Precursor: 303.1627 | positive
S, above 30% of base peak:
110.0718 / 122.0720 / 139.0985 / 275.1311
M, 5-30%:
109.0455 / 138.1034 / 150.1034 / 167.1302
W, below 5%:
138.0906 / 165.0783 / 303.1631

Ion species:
[M+H]+
What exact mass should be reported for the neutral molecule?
302.1543
Molecular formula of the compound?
C16H19FN4O
Which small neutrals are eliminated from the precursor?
C2H4 (ethylene) to 275.1311
SMILES:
Cn1c(CNC(=O)Cc2cccc(F)c2)nnc1C1CCC1
Compound:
N-[(5-cyclobutyl-4-methyl-4H-1,2,4-triazol-3-yl)methyl]-2-(3-fluorophenyl)acetamide
Which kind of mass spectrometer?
Bruker timsTOF Pro 2
Energy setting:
40 eV
Collision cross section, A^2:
172.0
